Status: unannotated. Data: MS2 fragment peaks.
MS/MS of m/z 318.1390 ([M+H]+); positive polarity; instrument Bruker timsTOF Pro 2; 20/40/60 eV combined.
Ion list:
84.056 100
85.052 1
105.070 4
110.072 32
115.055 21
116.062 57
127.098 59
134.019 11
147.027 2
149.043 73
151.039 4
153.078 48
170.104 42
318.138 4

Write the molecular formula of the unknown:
C15H19N5OS
Structure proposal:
CC(NC(=O)NC1CCSc2ccccc21)c1nncn1C
